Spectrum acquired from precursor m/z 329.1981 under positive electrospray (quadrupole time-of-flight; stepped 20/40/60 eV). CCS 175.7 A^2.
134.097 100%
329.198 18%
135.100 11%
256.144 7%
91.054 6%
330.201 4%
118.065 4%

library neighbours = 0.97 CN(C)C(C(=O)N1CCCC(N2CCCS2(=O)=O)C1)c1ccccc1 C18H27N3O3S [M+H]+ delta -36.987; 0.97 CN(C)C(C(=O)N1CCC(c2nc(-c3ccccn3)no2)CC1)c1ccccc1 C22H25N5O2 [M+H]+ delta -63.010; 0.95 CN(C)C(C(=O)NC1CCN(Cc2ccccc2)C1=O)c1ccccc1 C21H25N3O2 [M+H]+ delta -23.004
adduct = [M+H]+
formula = C18H24N4O2
fragments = 256.144 C15H18N3O+; 134.097 C9H12N+; 91.054 C7H7+
smiles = c1(C)noc(C2CCCN(C(=O)C(c3ccccc3)N(C)C)C2)n1
